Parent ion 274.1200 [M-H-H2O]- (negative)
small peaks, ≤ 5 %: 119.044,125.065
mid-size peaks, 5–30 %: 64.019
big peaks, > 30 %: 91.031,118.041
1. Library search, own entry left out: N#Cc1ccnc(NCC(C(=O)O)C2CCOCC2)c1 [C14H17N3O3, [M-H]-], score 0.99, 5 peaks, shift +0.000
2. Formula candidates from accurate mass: C14H25ClFNS (-0.6 ppm), C14H19N3O4 (+1.0 ppm), C12H24FN3S2 (-5.9 ppm), C13H22F2NO2P (+7.6 ppm), C14H20ClN5 (-9.8 ppm); 20 CHNOPSFCl formulas within 10 ppm
3. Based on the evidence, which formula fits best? C14H19N3O4
4. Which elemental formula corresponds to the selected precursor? C14H16N3O3-
5. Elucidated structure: COc1ccc(NC(=O)CN2CCCCC(O)C2=O)cn1
6. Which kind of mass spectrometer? Bruker timsTOF Pro 2
7. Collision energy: 60 eV
8. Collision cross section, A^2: 168.2
